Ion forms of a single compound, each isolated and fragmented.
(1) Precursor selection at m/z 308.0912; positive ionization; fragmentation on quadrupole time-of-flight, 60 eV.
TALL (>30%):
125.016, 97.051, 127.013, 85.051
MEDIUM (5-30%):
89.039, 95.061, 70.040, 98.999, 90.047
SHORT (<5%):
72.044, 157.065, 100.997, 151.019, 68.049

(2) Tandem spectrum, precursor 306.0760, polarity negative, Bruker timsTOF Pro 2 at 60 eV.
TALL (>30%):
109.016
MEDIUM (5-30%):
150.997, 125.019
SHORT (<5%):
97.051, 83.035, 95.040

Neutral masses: 307.0839 from 308.0912 as [M+H]+, 307.0833 from 306.0760 as [M-H]-.
1. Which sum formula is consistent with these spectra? C13H14ClN5O2
2. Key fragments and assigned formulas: from the [M-H]- precursor, 150.997 C8H4ClO-, 109.016 C3HN4O-, 97.051 C3H5N4-, 83.035 C2H3N4-
3. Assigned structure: N(C)C(=O)Cn1cnc(NC(=O)Cc2ccc(Cl)cc2)n1
4. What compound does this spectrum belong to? 2-{3-[2-(4-chlorophenyl)acetamido]-1H-1,2,4-triazol-1-yl}-N-methylacetamide
